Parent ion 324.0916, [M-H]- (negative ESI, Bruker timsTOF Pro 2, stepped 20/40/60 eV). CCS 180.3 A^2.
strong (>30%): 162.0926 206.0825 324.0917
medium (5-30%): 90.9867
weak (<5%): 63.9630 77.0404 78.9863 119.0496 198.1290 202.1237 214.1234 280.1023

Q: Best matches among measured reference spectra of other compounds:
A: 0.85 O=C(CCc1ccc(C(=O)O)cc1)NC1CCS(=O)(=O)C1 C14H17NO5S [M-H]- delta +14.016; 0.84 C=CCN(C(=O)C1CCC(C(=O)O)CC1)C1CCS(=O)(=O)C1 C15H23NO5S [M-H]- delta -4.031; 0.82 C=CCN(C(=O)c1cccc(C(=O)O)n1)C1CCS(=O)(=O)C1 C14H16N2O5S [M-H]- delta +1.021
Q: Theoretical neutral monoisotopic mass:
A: 325.0984
Q: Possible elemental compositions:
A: C15H19NO5S (+1.5 ppm), C12H20FNO6S (-2.0 ppm), C17H16N3O2P (+2.7 ppm); 58 CHNOPSFCl formulas within 10 ppm
Q: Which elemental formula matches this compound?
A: C15H19NO5S
Q: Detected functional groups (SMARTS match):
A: carboxylic acid; amide; sulfone; benzene ring
Q: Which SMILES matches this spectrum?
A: CCCN(C(=O)c1cccc(C(=O)O)c1)C1CCS(=O)(=O)C1
